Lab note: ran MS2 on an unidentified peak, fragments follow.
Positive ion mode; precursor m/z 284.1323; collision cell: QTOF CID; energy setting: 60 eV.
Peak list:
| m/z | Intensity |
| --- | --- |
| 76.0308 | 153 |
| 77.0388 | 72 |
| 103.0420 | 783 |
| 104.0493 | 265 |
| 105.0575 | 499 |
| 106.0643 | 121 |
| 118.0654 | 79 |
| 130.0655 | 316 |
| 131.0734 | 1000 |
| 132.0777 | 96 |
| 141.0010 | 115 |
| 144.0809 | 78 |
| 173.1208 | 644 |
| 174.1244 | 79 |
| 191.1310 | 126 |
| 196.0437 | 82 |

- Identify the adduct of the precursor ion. [M+H]+
- Neutral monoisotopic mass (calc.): 283.1242
- Give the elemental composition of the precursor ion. C14H22NO3S+
- Assign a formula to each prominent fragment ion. 191.1310 C12H17NO+, 173.1208 C12H15N+, 141.0010 C6H5O2S+, 131.0734 C9H9N+, 130.0655 C9H8N+, 105.0575 C7H7N+, 103.0420 C7H5N+, 76.0308 C6H4+
- Determine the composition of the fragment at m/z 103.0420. C7H5N+
- Loss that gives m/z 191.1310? C2H5O2S
- Fingerprint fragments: 77.0388 = phenyl
- Suggest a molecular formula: C14H21NO3S
- What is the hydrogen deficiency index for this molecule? 5
- What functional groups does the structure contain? alcohol; aniline nitrogen; benzene ring; piperidine
- What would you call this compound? 1-[4-(ethanesulfonyl)phenyl]-4-methylpiperidin-3-ol
- Can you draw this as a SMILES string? CCS(=O)(=O)c1ccc(N2CCC(C)C(O)C2)cc1
